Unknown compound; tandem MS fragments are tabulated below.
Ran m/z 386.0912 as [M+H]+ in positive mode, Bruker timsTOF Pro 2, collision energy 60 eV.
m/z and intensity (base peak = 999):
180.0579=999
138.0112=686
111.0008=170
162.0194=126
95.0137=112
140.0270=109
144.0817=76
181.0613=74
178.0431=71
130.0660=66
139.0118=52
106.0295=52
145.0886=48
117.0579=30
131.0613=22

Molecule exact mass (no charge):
385.0829
Composition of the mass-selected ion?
C19H17ClN3O4+
Exercise: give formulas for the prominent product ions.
180.0579 C10H11ClN+; 178.0431 C10H9ClN+; 162.0194 C8H4NO3+; 144.0817 C10H10N+; 140.0270 C7H7ClN+; 138.0112 C7H5ClN+; 111.0008 C6H4Cl+; 95.0137 C5H3O2+
What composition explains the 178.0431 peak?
C10H9ClN+
Name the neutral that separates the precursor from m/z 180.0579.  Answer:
C9H6N2O4
Top-ranked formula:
C19H16ClN3O4
Calc. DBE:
13
Functional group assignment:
amide, lactam, benzene ring, furan, aryl chloride
SMILES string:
O=C(NC1CCCN(c2ccccc2Cl)C1=O)c1cc(-c2ccco2)on1
Which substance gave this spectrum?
N-[1-(2-chlorophenyl)-2-oxopiperidin-3-yl]-5-(furan-2-yl)-1,2-oxazole-3-carboxamide
